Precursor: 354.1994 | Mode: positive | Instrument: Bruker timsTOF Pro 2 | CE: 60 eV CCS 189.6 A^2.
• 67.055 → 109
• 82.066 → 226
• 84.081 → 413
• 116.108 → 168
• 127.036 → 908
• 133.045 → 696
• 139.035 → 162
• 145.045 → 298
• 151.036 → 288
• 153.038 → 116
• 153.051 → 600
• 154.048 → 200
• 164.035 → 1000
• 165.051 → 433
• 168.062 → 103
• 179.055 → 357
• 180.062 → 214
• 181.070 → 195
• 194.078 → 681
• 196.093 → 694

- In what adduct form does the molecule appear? [M+H]+
- What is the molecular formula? C18H25F2N3O2
- Going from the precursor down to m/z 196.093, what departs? C7H14N2O2
- Resolved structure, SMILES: C1CC(COC)CN1C(=O)NC1CCN(C)C1c1ccc(F)c(F)c1
